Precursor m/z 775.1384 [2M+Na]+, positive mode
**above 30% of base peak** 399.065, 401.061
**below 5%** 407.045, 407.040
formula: C17H17ClN4O2S
instrument: Bruker timsTOF Pro 2
collision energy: stepped 20/40/60 eV
ccs: 277.7
